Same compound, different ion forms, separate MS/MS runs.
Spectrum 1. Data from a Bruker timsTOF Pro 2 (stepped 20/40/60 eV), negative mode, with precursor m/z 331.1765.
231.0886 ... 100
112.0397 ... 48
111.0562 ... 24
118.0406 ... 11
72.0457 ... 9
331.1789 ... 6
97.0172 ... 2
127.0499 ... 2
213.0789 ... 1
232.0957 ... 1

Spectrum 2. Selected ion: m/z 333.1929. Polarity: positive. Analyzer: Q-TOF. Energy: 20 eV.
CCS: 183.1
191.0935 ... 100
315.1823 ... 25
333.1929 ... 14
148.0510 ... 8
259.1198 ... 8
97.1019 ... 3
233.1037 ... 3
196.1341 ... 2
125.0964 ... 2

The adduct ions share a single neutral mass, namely 332.1838 from 331.1765 as [M-H]-, 332.1856 from 333.1929 as [M+H]+.
Suggest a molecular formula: C17H24N4O3
Which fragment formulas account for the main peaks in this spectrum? from the [M+H]+ precursor, 315.1823 C17H23N4O2+, 259.1198 C13H15N4O2+, 191.0935 C9H11N4O+, 148.0510 C7H6N3O+, 97.1019 C7H13+
Annotated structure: O=C(CC(O)CC(C)(C)C)N(C)Cc1nc(-c2cccnc2)no1
